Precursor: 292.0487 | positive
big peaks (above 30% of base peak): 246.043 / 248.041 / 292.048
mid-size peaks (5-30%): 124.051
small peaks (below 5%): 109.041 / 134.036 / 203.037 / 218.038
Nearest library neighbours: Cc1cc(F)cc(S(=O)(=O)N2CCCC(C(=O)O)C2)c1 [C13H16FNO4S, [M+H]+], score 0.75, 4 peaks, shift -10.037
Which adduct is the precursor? [M+H]+
exact_mass_neutral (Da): 291.0411
Empirical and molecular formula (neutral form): C13H10ClN3O3
For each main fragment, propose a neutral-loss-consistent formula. 246.043 C12H9ClN3O+; 124.051 C5H6N3O+
Losses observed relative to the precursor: CH2O2 (formic acid (or H2O + CO)) to 246.043
Best-matching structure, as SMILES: c1cc(C(=O)NC(C(=O)O)c2ccc(Cl)cc2)cnn1
Which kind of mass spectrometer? Bruker timsTOF Pro 2
Which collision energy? 20 eV
CCS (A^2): 174.4
